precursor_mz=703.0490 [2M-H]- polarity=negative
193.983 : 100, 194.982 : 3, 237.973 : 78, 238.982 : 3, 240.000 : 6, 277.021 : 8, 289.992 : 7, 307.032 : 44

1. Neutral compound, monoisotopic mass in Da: 352.0285
2. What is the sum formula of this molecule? C15H13ClN2O4S
3. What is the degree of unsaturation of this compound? 10
4. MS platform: Bruker timsTOF Pro 2
5. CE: 60 eV
6. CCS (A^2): 236.6
